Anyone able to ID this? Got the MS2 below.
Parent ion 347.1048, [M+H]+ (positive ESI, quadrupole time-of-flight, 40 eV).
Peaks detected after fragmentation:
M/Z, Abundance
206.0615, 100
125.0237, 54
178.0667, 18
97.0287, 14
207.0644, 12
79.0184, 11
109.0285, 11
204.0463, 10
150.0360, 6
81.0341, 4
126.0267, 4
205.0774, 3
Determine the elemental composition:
C17H15FN2O5
Proposed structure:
O=C(O)c1ccc(CNC(=O)c2cc(N3CCCC3=O)ccc2F)o1
